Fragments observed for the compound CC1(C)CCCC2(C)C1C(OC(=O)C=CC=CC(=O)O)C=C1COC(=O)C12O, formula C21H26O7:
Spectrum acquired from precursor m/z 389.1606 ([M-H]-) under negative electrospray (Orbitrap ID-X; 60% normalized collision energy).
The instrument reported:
strong (>30%): 97.0292 [C5H5O2-] 247.1327 [C15H19O3-]
medium (5-30%): 44.9979 [CHO2-] 59.0135 [C2H3O2-] 175.0401 [C10H7O3-] 176.0474 [C10H8O3-] 203.1433 [C14H19O-] 219.1376 [C14H19O2-] 231.1016 [C14H15O3-] 235.1333 [C14H19O3-]
